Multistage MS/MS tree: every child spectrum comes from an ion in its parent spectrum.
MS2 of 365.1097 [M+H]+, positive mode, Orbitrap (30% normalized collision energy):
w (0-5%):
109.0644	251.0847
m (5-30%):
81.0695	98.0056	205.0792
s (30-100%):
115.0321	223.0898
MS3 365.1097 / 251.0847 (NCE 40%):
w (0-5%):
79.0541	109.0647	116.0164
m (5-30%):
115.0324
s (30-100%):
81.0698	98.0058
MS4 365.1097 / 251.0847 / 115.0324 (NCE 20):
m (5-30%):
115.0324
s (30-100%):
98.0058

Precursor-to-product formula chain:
C16H21N4O2S2+, minus C4H6N2S gives C12H15N2O2S+, minus C8H8O2 gives C4H7N2S+
Q: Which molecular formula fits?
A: C16H20N4O2S2
Q: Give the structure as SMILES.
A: O=C(NCc1nccs1)C1CCC(C(=O)NCc2nccs2)CC1
Q: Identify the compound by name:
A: (1r,4r)-N1,N4-bis[(1,3-thiazol-2-yl)methyl]cyclohexane-1,4-dicarboxamide
